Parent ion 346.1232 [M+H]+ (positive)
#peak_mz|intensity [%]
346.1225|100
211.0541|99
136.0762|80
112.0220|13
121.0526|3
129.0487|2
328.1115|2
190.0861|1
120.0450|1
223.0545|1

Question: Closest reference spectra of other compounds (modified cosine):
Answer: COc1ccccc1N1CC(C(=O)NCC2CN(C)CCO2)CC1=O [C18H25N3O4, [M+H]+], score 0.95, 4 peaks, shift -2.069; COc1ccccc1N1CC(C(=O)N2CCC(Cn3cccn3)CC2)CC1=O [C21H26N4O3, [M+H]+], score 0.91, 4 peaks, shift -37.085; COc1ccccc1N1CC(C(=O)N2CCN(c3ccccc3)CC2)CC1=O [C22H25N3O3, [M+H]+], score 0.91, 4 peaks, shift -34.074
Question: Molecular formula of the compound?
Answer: C17H19N3O3S
Question: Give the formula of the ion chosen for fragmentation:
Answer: C17H20N3O3S+
Question: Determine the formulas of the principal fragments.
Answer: 136.0762 C8H10NO+; 121.0526 C7H7NO+; 112.0220 C5H6NS+
Question: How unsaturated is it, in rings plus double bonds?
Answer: 10
Question: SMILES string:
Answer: COc1ccccc1N1CC(C(=O)NCc2nc(C)cs2)CC1=O
Question: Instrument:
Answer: Bruker timsTOF Pro 2
Question: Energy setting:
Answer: 20 eV
